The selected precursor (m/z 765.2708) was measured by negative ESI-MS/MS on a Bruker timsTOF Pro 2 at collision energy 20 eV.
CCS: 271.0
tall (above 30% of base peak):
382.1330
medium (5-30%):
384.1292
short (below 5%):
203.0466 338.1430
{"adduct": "[2M-H]-", "formula": "C21H22ClN3O2", "fragments": "382.1330 C21H21ClN3O2-, 338.1430 C20H21ClN3-", "rdbe": "12", "groups": "carboxylic acid; tertiary amine; benzene ring; indole; piperazine; aryl chloride", "smiles": "O=C(O)c1ccc(CN2CCN(Cc3cc4ccccc4[nH]3)CC2)cc1Cl"}
